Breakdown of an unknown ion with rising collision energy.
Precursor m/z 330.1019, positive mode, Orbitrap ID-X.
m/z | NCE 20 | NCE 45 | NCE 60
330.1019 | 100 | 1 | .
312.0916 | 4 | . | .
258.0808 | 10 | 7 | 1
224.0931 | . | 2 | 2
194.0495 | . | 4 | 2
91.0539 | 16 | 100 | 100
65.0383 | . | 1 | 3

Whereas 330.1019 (C15H16N5O2S+) is the most intense fragment under gentle conditions, 91.0539 (C7H7+) prevails under harsh ones.
1. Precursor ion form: [M+H]+
2. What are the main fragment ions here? 91.0539 C7H7+
3. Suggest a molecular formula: C15H15N5O2S
4. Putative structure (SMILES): CC(Sc1nc2c(N)ncnc2n1Cc1ccccc1)C(=O)O
